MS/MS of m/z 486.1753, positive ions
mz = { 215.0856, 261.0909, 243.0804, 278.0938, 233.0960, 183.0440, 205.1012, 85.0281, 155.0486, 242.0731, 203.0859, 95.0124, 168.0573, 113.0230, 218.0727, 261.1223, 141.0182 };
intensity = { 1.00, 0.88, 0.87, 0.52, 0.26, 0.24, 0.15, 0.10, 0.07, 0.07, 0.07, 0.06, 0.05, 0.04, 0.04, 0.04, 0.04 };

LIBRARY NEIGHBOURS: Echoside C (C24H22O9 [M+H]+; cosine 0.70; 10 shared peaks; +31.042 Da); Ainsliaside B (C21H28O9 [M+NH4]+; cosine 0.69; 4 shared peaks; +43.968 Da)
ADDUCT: [M+NH4]+
FORMULA: C25H24O9
FRAGMENTS: 261.0909 C18H13O2+; 243.0804 C18H11O+; 215.0856 C17H11+
CLASS: Benzene and substituted derivatives / Terphenyls
SMILES: COc1c(-c2ccccc2)cc(OC2OC(C(=O)O)C(O)C(O)C2O)c(-c2ccccc2)c1O
NAME: Echoside B
MAIN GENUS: Streptomyces
INSTRUMENT: Orbitrap ID-X
COLLISION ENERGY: NCE 60%
